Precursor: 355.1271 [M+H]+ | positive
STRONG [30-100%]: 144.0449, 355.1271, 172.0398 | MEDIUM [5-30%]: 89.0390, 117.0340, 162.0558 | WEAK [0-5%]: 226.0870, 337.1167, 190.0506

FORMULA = C17H17F3N2O3
SMILES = c1ccc2cc(C(=O)N3CC(C(F)(F)F)OC(C)(C)C3)[nH]c(=O)c2c1
INSTRUMENT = Bruker timsTOF Pro 2
COLLISION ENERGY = 20/40/60 eV combined
CCS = 178.9
